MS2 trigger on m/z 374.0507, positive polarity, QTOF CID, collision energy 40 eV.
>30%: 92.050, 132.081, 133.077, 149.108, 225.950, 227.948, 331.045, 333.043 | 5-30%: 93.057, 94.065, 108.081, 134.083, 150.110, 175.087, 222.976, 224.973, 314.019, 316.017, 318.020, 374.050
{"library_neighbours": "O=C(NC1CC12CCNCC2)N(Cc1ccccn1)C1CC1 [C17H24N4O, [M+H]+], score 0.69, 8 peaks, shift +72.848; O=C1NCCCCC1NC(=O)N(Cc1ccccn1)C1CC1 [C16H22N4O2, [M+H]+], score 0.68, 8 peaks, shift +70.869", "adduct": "[M+H]+", "formula": "C17H16BrN3O2", "groups": "urea, benzene ring, pyridine, aryl bromide", "smiles": "CC12CC(NC(=O)N1Cc1cccnc1)c1cccc(Br)c1O2"}
